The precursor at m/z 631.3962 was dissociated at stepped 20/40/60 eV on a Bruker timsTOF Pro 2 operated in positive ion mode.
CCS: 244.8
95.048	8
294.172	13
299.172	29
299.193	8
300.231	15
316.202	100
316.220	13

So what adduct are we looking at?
[2M+H]+
Monoisotopic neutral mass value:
315.1947
What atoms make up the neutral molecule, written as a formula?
C18H25N3O2
2D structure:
NC1CC(CC(=O)N2CCCN(C(=O)c3ccccc3)CC2)C1
